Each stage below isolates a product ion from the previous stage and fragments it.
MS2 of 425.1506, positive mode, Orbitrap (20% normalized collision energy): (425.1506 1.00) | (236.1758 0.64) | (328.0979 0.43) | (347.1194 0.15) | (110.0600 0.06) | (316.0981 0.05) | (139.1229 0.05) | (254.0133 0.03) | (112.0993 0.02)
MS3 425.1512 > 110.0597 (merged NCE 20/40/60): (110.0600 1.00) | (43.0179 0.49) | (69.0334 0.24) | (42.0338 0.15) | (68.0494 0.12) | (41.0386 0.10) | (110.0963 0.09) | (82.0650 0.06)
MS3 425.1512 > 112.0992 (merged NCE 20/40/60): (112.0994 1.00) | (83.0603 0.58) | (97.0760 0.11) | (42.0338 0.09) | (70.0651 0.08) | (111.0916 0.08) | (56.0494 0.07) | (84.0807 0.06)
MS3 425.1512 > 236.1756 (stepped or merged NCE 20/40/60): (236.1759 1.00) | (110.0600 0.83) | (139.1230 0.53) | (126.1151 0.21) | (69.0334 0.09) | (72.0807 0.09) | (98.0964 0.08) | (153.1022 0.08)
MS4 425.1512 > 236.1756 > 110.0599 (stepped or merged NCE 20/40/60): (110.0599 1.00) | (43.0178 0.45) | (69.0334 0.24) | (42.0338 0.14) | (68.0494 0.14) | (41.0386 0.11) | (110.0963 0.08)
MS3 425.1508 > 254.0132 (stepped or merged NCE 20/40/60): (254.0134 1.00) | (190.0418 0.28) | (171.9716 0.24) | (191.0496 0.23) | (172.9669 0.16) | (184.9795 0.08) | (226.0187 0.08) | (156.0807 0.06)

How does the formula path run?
C20H27Cl2N4O2+ -(C14H19Cl2N3O)-> C6H8NO+
C20H27Cl2N4O2+ -(C14H15Cl2N2O2)-> C6H12N2+
C20H27Cl2N4O2+ -(C7H5Cl2NO)-> C13H22N3O+ -(C7H14N2)-> C6H8NO+
C20H27Cl2N4O2+ -(C8H17N3O)-> C12H10Cl2NO+
1. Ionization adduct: [M+H]+
2. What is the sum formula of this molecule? C20H26Cl2N4O2
3. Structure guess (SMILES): Cc1nc(CN2CCCN(C(C)C(=O)Nc3cccc(Cl)c3Cl)CC2)oc1C
